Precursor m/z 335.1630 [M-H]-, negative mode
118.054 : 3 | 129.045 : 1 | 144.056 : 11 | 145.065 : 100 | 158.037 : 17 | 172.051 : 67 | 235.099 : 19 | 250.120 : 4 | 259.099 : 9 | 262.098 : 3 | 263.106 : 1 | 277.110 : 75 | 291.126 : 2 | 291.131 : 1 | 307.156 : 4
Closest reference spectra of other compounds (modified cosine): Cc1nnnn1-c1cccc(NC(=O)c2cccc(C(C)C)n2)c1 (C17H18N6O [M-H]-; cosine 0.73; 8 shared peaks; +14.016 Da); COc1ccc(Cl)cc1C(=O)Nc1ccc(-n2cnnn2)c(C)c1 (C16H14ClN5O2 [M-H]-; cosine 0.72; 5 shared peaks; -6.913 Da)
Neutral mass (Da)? 336.1699
Molecular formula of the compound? C18H20N6O
MS2 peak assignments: 145.065 C10H9O-, 144.056 C8H6N3-, 118.054 C7H6N2-
Annotation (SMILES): CCN(C)c1ccc(C(=O)Nc2cc(-n3cnnn3)ccc2C)cc1
MS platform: Bruker timsTOF Pro 2
Which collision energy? 40 eV
CCS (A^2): 190.0
